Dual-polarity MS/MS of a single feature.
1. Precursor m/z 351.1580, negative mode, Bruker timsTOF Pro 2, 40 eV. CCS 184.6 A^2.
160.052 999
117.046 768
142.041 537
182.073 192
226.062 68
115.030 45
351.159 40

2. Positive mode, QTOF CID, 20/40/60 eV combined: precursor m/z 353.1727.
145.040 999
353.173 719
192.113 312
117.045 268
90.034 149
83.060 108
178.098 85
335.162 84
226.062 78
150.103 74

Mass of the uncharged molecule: 352.1653 from 351.1580 as [M-H]-; 352.1654 from 353.1727 as [M+H]+.
What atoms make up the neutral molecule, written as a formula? C18H20N6O2
Key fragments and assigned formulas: from the [M-H]- precursor, 226.062 C12H8N3O2-, 182.073 C11H8N3-, 160.052 C8H6N3O-, 142.041 C8H4N3-, 117.046 C7H5N2-
Suggested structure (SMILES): CN1C(=O)CCC(NC(=O)c2cccc3cn[nH]c23)C1c1nccn1C
